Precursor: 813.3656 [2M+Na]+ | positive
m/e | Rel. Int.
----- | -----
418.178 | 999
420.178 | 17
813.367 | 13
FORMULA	C19H29N3O4S
INSTRUMENT	Bruker timsTOF Pro 2
COLLISION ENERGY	stepped 20/40/60 eV
CCS	284.9
